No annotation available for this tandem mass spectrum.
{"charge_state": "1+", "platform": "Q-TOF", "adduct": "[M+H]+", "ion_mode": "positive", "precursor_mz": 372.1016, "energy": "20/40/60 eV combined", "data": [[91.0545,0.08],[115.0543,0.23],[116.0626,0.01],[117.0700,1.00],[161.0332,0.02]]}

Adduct [M+H]+ -> M = 372.1016 - 1.0073 = 371.0943 Da
Got 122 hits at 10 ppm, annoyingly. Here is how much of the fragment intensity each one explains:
C16H11F2N7O2 +0.3 ppm, 100%
C11H17N9O2S2 -0.9 ppm, 100%
C18H17N3O4S +0.9 ppm, 100%
C13H15ClF5N5 +1.9 ppm, 100%
The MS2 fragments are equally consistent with C18H17N3O4S and with C16H11F2N7O2; C18H17N3O4S is the formula (+0.9 ppm, RDBE 12).
Reading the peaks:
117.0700 C9H9+, loss of C9H9N3O4S
115.0543 C9H7+, loss of C9H11N3O4S
91.0545 C7H7+, loss of C11H11N3O4S; benzyl/tropylium
Parts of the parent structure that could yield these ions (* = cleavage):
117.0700 *C1Cc2ccccc2C1
115.0543 *C1Cc2ccccc2C1
The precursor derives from N-(2,3-dihydro-1H-inden-2-yl)-N-methyl-2,4-dioxo-1,2,3,4-tetrahydroquinazoline-6-sulfonamide (C18H17N3O4S), SMILES c1(=O)[nH]c(=O)[nH]c2ccc(S(=O)(=O)N(C)C3Cc4ccccc4C3)cc12.
